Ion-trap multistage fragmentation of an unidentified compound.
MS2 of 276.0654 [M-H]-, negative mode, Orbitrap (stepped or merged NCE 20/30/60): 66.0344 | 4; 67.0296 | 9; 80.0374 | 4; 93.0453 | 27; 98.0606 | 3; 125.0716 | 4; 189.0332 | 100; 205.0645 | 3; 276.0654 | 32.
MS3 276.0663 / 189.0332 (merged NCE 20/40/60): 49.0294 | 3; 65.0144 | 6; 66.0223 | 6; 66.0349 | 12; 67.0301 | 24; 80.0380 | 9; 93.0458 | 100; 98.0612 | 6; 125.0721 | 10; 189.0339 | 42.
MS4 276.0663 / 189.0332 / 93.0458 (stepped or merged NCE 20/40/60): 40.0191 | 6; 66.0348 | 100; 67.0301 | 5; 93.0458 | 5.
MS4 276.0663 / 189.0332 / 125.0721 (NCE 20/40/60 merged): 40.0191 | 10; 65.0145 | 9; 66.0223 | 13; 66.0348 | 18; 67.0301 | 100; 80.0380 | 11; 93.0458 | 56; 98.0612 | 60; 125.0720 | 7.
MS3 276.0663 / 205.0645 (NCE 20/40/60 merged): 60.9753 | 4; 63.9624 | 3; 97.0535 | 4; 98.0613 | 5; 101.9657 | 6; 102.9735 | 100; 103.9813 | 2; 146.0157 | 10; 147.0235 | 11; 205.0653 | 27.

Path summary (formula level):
C9H14N3O5S-, minus C3H5NO2 gives C6H9N2O3S-, minus CH4O3S gives C5H5N2-
C9H14N3O5S-, minus C3H5NO2 gives C6H9N2O3S-, minus O2S gives C6H9N2O-
{"formula": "C9H15N3O5S", "smiles": "COCCn1cc(S(=O)(=O)N(C)CC(=O)O)cn1"}
